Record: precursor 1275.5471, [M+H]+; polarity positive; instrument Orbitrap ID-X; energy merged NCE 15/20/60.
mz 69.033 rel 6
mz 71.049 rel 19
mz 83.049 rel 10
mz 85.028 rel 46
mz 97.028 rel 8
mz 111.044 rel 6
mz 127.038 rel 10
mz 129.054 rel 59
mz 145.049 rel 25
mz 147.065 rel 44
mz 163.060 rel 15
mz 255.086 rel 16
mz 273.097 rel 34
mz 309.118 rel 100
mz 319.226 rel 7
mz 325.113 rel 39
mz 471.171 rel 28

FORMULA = C56H90O32
SMILES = C=C1CC23CCC4C(C)(C(=O)OC5OC(CO)C(O)C(OC6OC(CO)C(O)C(O)C6O)C5OC5OC(C)C(O)C(O)C5O)CCCC4(C)C2CCC1(OC1OC(CO)C(O)C(OC2OC(CO)C(O)C(O)C2O)C1OC1OC(CO)C(O)C(O)C1O)C3
NAME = Rebaudioside n
